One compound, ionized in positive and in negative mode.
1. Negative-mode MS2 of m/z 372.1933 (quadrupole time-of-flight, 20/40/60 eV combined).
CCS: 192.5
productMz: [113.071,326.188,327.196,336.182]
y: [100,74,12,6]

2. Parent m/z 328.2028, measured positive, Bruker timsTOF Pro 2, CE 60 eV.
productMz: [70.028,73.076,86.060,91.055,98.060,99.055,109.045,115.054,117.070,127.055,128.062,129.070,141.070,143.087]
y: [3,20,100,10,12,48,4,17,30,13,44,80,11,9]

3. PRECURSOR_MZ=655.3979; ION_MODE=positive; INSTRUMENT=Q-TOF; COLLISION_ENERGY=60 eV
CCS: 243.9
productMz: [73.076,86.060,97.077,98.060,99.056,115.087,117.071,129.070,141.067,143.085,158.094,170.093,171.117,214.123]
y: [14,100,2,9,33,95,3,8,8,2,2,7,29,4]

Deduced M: 327.1951 from 372.1933 as [M+HCOO]-; 327.1955 from 328.2028 as [M+H]+; 327.1953 from 655.3979 as [2M+H]+.
FORMULA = C19H25N3O2
FRAGMENTS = from the [2M+H]+ precursor, 171.117 C13H15+; 115.087 C5H11N2O+; 99.056 C4H7N2O+; 86.060 C4H8NO+; 73.076 C3H9N2+
SMILES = c12ccccc1CCCC21CC1CNC(=O)N1CCNC(=O)CC1
